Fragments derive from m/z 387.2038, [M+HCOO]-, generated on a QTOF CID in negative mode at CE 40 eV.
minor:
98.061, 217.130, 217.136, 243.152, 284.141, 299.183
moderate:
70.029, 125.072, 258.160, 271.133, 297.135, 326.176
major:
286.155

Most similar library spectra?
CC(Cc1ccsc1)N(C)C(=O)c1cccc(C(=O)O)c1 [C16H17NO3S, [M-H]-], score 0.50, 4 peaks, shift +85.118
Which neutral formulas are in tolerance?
C19H26N4O2 (+0.1 ppm), C13H32Cl2N6 (-2.8 ppm), C9H27FN10OS (-5.3 ppm); 32 CHNOPSFCl formulas within 10 ppm
Identify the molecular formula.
C19H26N4O2
What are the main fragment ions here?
297.135 C16H17N4O2-, 286.155 C16H20N3O2-, 217.136 C13H17N2O-, 125.072 C6H9N2O-, 70.029 C3H4NO-
From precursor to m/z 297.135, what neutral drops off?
C4H10O2
Name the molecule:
1-(1-benzyl-4-methylpyrrolidin-3-yl)-3-(3-ethyl-5-methyl-1,2-oxazol-4-yl)urea
Output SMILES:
CCc1noc(C)c1NC(=O)NC1CN(Cc2ccccc2)CC1C
